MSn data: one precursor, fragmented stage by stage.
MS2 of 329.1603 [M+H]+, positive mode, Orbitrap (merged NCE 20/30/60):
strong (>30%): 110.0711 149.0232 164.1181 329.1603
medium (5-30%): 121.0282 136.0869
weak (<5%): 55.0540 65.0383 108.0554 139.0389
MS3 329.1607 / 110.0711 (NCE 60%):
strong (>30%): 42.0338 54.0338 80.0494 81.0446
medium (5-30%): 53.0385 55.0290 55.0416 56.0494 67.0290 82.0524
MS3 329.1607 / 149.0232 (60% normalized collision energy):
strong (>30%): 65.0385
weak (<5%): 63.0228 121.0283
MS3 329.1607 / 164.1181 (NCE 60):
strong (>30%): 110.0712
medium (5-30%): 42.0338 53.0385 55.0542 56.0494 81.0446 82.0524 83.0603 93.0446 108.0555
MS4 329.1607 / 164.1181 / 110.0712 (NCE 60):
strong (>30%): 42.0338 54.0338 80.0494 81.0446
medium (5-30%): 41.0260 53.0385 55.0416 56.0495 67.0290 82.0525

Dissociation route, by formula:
C17H21N4O3+, minus C12H13NO3 gives C5H8N3+
C17H21N4O3+, minus C9H16N4 gives C8H5O3+
C17H21N4O3+, minus C8H7NO3 gives C9H14N3+, minus C4H6 gives C5H8N3+
- What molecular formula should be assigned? C17H20N4O3
- SMILES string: Cc1cc(N2CCC(NC(=O)c3ccc4c(c3)OCO4)CC2)n[nH]1
